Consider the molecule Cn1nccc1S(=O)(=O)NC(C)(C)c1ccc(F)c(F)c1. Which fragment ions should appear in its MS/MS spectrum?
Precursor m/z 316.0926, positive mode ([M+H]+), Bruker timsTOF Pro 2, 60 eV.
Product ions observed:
strong (>30%): 83.061 [C4H7N2+]
medium (5-30%): 162.035 81.046 79.981 [H2NO2S+] 127.037 82.054 [C4H6N2+]
weak (<5%): 134.040 [C8H5FN+]
